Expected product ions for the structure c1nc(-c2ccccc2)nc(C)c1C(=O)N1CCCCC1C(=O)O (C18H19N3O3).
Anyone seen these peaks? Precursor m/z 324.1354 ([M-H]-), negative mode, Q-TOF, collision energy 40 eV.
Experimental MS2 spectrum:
- large [30-100%]: 169.0774
- medium [5-30%]: 136.0766 / 278.1297 / 280.1456 / 249.0910 / 134.0608
- small [0-5%]: 197.0719 / 264.1144
CCS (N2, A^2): 183.1
